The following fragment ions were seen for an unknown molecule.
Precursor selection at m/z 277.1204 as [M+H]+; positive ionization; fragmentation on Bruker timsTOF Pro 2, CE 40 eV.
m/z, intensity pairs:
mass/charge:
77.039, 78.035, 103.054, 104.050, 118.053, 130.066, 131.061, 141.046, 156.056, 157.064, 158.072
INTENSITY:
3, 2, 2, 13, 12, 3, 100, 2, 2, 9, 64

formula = C15H12N6
groups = aniline nitrogen; nitrile; pyridine; pyrazole
smiles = n1cccc(CNc2ncccc2C#N)c1-n1cccn1
